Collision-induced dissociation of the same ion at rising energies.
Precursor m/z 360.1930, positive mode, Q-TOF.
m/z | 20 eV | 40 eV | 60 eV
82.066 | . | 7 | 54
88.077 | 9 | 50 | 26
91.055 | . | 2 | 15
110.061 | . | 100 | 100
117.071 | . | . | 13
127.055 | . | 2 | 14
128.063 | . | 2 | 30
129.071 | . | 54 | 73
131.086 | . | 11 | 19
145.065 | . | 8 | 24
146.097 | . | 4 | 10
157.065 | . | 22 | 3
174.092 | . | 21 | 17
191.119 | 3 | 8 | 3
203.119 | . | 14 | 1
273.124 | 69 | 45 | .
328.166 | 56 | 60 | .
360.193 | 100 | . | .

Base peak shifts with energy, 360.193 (C19H26N3O4+) first, then 110.061 (C6H8NO+) at the top of the ramp.
What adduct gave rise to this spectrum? [M+H]+
What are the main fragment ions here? 328.166 C18H22N3O3+; 273.124 C15H17N2O3+; 203.119 C12H15N2O+; 174.092 C11H12NO+; 157.065 C11H9O+; 145.065 C10H9O+; 131.086 C10H11+; 129.071 C10H9+
Which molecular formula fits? C19H25N3O4
Structure, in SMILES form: NC(=O)C1CN(C(=O)C2CC(=O)N(CCOC)C2)CC1c1ccccc1
State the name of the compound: rac-(3R,4S)-1-[1-(2-methoxyethyl)-5-oxopyrrolidine-3-carbonyl]-4-phenylpyrrolidine-3-carboxamide
